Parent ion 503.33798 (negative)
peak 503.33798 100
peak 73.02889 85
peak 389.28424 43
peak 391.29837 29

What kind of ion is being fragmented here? [M-H]-. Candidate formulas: C26H44F4N4O (+0.3 ppm), C30H48O6 (+0.3 ppm), C27H40N10 (+3.0 ppm), C19H41F5N10 (+3.3 ppm), C28H45FN4O3 (-4.6 ppm); 35 CHNOPSFCl formulas within 5 ppm. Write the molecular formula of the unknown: C30H48O6. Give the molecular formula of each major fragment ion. 391.29837 C28H39O-, 389.28424 C28H37O-, 73.02889 C3H5O2-. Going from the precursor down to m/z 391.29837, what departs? C2H8O5. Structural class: Prenol lipids / Triterpenoids. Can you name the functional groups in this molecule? carboxylic acid; alcohol. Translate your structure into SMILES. CC1(C)CCC2(C(=O)O)CCC3(C)C(=CCC4C5(C)CC(O)C(O)C(C)(CO)C5C(O)CC43C)C2C1. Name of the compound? Terminolic acid. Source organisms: Centella asiatica, Siphoneugena densiflora and 4 more. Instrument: Orbitrap ID-X. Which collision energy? 75% (normalized).
